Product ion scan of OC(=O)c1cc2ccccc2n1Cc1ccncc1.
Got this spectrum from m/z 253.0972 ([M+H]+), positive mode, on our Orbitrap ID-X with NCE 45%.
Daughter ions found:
**+++, above 30% of base peak** 93.0570 [C6H7N+]
**++, 5-30%** 207.0916 [C14H11N2+] 234.0786 [C15H10N2O+] 235.0866 [C15H11N2O+]
**+, below 5%** 117.0570 [C8H7N+] 161.0469 [C9H7NO2+] 206.0838 [C14H10N2+] 209.1074 [C14H13N2+]
